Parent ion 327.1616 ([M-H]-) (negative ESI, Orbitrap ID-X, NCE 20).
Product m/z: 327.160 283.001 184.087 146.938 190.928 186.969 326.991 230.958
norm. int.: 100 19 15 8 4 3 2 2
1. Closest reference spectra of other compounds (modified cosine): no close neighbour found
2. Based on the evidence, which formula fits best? C21H20N4
